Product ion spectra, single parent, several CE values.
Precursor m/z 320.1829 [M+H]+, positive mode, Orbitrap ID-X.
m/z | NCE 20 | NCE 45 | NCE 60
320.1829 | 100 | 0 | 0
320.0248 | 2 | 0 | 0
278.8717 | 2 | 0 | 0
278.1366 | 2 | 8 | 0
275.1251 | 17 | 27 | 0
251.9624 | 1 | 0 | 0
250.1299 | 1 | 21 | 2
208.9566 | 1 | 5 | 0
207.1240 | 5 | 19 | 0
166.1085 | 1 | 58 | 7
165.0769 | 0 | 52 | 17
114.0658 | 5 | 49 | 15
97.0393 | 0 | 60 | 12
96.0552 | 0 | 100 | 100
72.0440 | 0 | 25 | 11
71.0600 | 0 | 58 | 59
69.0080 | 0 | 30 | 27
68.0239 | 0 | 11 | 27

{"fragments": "275.1251 C12H15N6O2+; 166.1085 C7H12N5+; 165.0769 C7H9N4O+; 97.0393 C4H5N2O+", "formula": "C14H21N7O2", "smiles": "CCCOc1ccc(Oc2nc(NCC)nc(N(C)C)n2)nn1"}
